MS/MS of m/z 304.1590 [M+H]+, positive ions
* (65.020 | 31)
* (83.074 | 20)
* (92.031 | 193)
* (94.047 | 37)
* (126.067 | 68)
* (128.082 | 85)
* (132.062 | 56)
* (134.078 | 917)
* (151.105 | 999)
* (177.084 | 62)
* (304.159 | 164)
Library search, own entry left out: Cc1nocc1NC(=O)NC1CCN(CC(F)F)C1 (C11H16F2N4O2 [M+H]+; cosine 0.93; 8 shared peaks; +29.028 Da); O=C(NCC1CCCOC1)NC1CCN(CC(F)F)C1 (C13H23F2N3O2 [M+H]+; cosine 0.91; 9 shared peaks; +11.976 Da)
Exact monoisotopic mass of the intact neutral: 303.1507
Assigned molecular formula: C12H19F2N5O2
In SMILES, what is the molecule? COc1nn(C)cc1NC(=O)NC1CCN(CC(F)F)C1
Which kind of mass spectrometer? Bruker timsTOF Pro 2
Energy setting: 20/40/60 eV combined
